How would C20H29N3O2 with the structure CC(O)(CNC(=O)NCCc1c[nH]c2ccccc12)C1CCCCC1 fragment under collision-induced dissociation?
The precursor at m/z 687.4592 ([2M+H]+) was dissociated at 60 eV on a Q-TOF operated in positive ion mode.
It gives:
81.071 5 C6H9+
123.119 8 C9H15+
140.144 65 C9H18N+
144.082 100 C10H10N+
161.108 16 C10H13N2+
173.108 7
187.088 66 C11H11N2O+
216.114 13 C12H14N3O+
326.221 18
